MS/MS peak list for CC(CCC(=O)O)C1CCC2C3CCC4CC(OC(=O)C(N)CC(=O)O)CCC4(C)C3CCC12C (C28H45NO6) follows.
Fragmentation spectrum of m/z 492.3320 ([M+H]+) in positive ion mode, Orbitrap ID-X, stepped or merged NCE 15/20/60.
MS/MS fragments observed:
m/z 46.0287|5% 67.0541|4% 74.0235|19% 81.0697|8% 88.0391|17% 93.0697|4% 95.0854|9% 107.0854|6% 109.1011|4% 116.0341|5% 121.1011|6% 134.0447|100% 135.1168|6% 149.1325|4% 359.2955|5%.
